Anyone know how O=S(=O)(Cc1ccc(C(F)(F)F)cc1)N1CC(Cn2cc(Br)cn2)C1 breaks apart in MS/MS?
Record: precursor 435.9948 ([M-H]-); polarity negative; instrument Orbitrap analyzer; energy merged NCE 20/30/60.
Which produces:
tall (>30%): m/z 435.9943; 159.0417
medium (5-30%): m/z 223.0035; 186.0525; 144.9398; 63.9618
short (<5%): m/z 166.0462; 64.9696
